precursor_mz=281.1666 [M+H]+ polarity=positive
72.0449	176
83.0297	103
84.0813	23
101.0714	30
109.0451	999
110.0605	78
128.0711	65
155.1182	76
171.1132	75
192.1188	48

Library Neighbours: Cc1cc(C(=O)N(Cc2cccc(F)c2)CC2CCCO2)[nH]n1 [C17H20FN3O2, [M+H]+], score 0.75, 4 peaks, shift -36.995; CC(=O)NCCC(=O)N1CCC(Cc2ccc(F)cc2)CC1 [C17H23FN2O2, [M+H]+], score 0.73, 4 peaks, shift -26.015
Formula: C15H21FN2O2
Fragments: 192.1188 C12H15FN+; 171.1132 C8H15N2O2+; 155.1182 C8H15N2O+; 128.0711 C6H10NO2+; 110.0605 C6H8NO+; 109.0451 C7H6F+; 72.0449 C3H6NO+
Smiles: CN(C)C(=O)N1CCC(OCc2ccc(F)cc2)CC1
Instrument: Bruker timsTOF Pro 2
Collision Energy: 20/40/60 eV combined
Ccs: 162.0
